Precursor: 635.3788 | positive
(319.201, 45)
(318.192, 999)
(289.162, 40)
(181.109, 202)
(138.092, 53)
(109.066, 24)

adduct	[2M+H]+
neutral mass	317.1852
formula	C16H23N5O2
fragments	318.192 C16H24N5O2+; 181.109 C8H13N4O+; 138.092 C8H12NO+
smiles	Cn1cc(N2CCC(NC(=O)C3CC34CCNCC4)C2=O)cn1
instrument	Bruker timsTOF Pro 2
collision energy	20/40/60 eV combined
